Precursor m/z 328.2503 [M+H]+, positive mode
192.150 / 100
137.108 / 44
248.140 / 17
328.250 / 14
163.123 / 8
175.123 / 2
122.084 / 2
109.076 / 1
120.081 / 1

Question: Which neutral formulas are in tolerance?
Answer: C19H29N5 (+2.2 ppm), C18H33NO4 (+6.3 ppm), C16H33N5S (-8.1 ppm); 6 CHNOPSFCl formulas within 10 ppm
Question: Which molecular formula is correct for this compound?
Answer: C19H29N5
Question: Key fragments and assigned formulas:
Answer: 192.150 C11H18N3+; 163.123 C10H15N2+; 137.108 C8H13N2+
Question: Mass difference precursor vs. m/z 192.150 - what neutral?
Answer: C8H12N2
Question: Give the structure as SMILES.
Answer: CN1CCC(CNCc2c[nH]nc2C(C)(C)C)C1c1cccnc1
Question: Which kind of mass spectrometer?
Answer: Bruker timsTOF Pro 2
Question: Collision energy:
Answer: 20 eV
Question: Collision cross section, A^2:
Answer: 181.7
